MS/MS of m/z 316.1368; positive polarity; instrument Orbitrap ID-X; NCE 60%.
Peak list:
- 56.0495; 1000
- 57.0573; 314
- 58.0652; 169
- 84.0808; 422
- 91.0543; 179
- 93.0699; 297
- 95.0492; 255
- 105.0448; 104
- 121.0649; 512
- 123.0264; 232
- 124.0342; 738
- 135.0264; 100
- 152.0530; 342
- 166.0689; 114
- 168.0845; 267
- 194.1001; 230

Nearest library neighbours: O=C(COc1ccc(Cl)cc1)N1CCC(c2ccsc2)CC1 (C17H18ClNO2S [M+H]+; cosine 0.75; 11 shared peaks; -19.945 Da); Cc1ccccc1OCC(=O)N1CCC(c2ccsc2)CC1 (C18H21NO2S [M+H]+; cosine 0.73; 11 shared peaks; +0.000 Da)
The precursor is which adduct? [M+H]+
Candidate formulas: C10H23ClFN5OS (-0.2 ppm), C18H21NO2S (+0.7 ppm), C15H19F2NO4 (+4.2 ppm); 18 CHNOPSFCl formulas within 5 ppm
Chemical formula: C18H21NO2S
rdbe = 9
Contained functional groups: amide; benzene ring; piperidine; thiophene
Elucidated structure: CC(Oc1ccccc1)C(=O)N1CCC(c2ccsc2)CC1
